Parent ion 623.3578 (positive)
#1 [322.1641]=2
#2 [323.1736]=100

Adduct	[2M+Na]+
Formula	C18H24N2O2
Instrument	Bruker timsTOF Pro 2
Collision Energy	20 eV
Ccs	257.9
